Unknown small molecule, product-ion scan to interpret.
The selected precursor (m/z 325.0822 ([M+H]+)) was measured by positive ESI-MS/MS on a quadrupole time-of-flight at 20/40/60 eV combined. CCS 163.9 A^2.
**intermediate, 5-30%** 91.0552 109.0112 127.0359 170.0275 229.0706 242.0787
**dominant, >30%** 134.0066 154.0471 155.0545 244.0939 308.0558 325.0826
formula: C15H14F2N2O2S
smiles: c1c(F)cc2c(c1F)CCN2Cc1ccccc1S(N)(=O)=O
